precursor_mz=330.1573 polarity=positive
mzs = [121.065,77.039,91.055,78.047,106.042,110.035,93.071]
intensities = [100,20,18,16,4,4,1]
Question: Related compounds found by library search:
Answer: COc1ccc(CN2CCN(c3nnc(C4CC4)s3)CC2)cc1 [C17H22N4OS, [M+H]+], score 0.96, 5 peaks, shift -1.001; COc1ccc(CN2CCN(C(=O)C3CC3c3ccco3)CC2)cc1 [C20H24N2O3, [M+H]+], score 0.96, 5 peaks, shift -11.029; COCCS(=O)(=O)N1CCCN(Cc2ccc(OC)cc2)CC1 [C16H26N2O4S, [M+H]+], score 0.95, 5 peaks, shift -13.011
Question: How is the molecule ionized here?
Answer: [M+H]+
Question: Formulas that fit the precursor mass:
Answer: C13H28FNO3S2 (+1.7 ppm), C15H24ClN3O3 (-1.8 ppm), C16H19N5O3 (+3.7 ppm), C16H27NO2S2 (+5.2 ppm), C14H29Cl2NO3 (-7.4 ppm); 40 CHNOPSFCl formulas within 10 ppm
Question: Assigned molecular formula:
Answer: C16H19N5O3
Question: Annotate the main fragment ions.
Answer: 121.065 C8H9O+; 110.035 C4H4N3O+; 91.055 C7H7+; 78.047 C6H6+; 77.039 C6H5+
Question: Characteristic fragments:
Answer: 121.065 = methoxybenzyl, 91.055 = benzyl/tropylium, 77.039 = phenyl
Question: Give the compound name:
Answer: N-{1-[(4-methoxyphenyl)methyl]-2-oxopyrrolidin-3-yl}-2-methyl-2H-1,2,3-triazole-4-carboxamide
Question: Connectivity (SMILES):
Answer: C1(=O)C(NC(=O)c2cnn(C)n2)CCN1Cc1ccc(OC)cc1
Question: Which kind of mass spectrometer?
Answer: Bruker timsTOF Pro 2
Question: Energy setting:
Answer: 60 eV
